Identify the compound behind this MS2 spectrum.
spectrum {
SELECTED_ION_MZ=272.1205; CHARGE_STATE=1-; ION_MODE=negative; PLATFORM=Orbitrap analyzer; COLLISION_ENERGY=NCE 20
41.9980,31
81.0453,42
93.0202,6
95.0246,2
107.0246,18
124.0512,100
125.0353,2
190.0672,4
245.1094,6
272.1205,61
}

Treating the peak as [M-H]- leaves a neutral of 272.1205 + 1.0073 = 273.1278 Da.
5 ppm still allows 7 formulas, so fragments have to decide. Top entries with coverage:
C15H16FN3O +0.1 ppm, 96%
C12H17F2N3O2 -4.1 ppm, 95%
C18H15N3 +4.3 ppm, 23%
C10H16F5N3 +4.9 ppm, 20%
Of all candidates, C15H16FN3O explains the product ions best (+0.1 ppm, RDBE 9).
Diagnostic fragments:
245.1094 C14H14FN2O-, loss of hydrogen cyanide (CHN)
124.0512 C5H6N3O-, loss of C10H9F
107.0246 C5H3N2O-, loss of C10H12FN
81.0453 C4H5N2-, loss of C11H10FNO
41.9980 CNO-, loss of C14H15FN2; cyanate
Each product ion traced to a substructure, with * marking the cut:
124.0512 *NC(=O)Cc1ccn[nH]1
107.0246 *C(=O)Cc1ccn[nH]1
81.0453 *Cc1ccn[nH]1
Candidate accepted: c1cc(F)ccc1C1(C)CC1NC(=O)Cc1ccn[nH]1, C15H16FN3O.
